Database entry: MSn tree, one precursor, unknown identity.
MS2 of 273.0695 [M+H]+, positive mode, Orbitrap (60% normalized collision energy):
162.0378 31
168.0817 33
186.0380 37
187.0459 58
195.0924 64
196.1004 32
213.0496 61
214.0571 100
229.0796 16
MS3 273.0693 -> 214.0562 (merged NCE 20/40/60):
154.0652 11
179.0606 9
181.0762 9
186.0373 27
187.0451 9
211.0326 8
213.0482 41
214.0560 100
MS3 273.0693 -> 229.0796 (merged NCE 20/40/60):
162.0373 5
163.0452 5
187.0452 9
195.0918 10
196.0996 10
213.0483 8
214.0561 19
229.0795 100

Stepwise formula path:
C14H13N2O2S+ -(C2H3O2)-> C12H10N2S+
C14H13N2O2S+ -(CO2)-> C13H13N2S+
FORMULA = C14H12N2O2S
SMILES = Cc1cc(C)c2c(-n3cccc3)c(C(=O)O)sc2n1
